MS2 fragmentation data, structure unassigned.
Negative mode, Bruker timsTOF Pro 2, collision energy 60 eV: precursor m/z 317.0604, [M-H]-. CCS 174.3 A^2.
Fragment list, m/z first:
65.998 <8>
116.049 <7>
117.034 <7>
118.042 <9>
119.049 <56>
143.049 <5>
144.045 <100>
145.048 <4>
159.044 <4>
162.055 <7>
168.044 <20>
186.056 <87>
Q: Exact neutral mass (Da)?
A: 318.0674
Q: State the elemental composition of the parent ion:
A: C15H13N2O4S-
Q: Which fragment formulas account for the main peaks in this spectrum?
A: 162.055 C9H8NO2-, 144.045 C9H6NO-, 119.049 C8H7O-, 118.042 C8H6O-, 117.034 C8H5O-, 116.049 C8H6N-
Q: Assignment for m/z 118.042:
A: C8H6O-
Q: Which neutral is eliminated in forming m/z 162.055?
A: C6H5NO2S
Q: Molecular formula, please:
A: C15H14N2O4S
Q: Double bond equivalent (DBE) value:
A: 10
Q: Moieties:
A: carboxylic acid, amide, benzene ring, thiazole
Q: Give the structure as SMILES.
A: O=C(NCCc1nc(C(=O)O)cs1)c1ccc2c(c1)CCO2
